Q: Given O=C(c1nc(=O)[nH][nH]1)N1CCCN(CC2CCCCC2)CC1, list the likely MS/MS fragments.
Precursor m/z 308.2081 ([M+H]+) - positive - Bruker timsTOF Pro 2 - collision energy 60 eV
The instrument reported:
Product m/z | 84.0197 | 84.0812 | 97.1021 | 111.0303 | 112.0145 | 141.0413 | 155.0569 | 167.0575 | 169.0717
RA | 73 | 35 | 20 | 57 | 999 | 140 | 71 | 30 | 27
label | C2H2N3O+ | C5H10N+ | C7H13+ | C3H3N4O+ | C3H2N3O2+ | C4H5N4O2+ | C5H7N4O2+ | C6H7N4O2+ | C6H9N4O2+
